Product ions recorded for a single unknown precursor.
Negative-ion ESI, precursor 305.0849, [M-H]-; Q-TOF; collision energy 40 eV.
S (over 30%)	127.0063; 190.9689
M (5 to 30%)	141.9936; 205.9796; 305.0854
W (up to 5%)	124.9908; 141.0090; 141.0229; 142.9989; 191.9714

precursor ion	C11H18ClN4O2S-
formula	C11H19ClN4O2S
rdbe	4
smiles	CC(C)C(C)(CN)NS(=O)(=O)c1cc(Cl)cnc1N
